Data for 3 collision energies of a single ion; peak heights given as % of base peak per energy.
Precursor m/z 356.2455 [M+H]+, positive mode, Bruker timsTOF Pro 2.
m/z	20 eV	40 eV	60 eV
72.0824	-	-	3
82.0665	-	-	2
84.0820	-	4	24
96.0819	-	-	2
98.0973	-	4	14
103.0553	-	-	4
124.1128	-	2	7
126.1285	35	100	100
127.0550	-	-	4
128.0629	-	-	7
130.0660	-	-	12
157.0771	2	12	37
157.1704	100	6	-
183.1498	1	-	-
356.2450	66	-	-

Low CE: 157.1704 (C9H21N2+) most intense. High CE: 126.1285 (C8H16N+) most intense.
1. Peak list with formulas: 157.1704 C9H21N2+; 157.0771 C10H9N2+; 126.1285 C8H16N+; 98.0973 C6H12N+; 84.0820 C5H10N+
2. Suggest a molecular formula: C20H29N5O
3. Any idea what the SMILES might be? CCCN1CCC(N(C)C(=O)NCc2ccc(-n3cccn3)cc2)CC1
4. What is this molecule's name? 3-methyl-3-(1-propylpiperidin-4-yl)-1-{[4-(1H-pyrazol-1-yl)phenyl]methyl}urea
